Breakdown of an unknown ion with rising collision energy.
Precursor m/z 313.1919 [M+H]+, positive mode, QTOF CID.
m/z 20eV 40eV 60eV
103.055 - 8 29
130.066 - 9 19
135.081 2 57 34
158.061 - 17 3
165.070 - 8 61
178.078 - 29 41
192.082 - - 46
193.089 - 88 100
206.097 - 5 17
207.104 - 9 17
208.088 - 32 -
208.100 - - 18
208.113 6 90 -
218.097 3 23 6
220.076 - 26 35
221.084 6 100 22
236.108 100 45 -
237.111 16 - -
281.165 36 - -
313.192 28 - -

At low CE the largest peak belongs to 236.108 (C16H14NO+); by high CE, 193.089 (C14H11N+) is largest.
Dominant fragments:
281.165 C18H21N2O+, 236.108 C16H14NO+, 221.084 C15H11NO+, 220.076 C15H10NO+, 218.097 C16H12N+, 208.113 C15H14N+, 208.088 C15H12O+, 207.104 C15H13N+
Assigned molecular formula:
C19H24N2O2
Q: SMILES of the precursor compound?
COC(C)(C(=O)Nc1cccc(CN(C)C)c1)c1ccccc1
